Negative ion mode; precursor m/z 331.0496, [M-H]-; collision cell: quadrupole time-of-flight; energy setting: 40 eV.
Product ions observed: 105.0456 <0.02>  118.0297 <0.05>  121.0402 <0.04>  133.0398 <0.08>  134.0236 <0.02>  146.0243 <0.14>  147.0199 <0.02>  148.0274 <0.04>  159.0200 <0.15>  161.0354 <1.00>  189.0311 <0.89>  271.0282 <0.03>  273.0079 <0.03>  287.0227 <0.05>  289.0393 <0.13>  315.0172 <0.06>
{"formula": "C16H13ClN2O4", "smiles": "COc1cc(Cl)ccc1C(=O)Nc1ccc2c(c1)OCC(=O)N2", "name": "4-chloro-2-methoxy-N-(3-oxo-3,4-dihydro-2H-1,4-benzoxazin-7-yl)benzamide"}
